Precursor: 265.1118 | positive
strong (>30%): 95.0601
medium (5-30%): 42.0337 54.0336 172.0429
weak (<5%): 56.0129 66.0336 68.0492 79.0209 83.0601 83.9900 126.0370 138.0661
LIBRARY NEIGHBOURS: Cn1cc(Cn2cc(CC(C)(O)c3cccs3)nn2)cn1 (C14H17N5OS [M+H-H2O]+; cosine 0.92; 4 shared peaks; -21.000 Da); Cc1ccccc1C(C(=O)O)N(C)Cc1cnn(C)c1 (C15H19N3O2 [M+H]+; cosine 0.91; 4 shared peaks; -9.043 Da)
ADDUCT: [M+H]+
FORMULA: C12H16N4OS
PRECURSOR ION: C12H17N4OS+
FRAGMENTS: 95.0601 C5H7N2+; 42.0337 C2H4N+
SMILES: CC(C)c1nc(C(=O)NCc2cnn(C)c2)cs1
INSTRUMENT: Orbitrap ID-X
COLLISION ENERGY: NCE 60
